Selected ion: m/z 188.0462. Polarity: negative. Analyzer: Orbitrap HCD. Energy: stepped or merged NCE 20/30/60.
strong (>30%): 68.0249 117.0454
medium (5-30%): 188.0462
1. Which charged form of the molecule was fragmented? [M-H]-
2. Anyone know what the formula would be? C9H7N3O2
3. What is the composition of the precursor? C9H6N3O2-
4. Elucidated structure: c1nncn1-c1ccc(C(=O)O)cc1
